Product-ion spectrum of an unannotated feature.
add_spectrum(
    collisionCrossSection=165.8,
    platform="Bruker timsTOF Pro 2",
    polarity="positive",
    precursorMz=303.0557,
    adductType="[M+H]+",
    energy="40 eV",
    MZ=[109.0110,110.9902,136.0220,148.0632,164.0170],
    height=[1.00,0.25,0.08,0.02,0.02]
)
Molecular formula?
C13H10N4O3S
Enter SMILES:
O=[N+]([O-])c1ccc(NCc2coc(-c3cccs3)n2)nc1
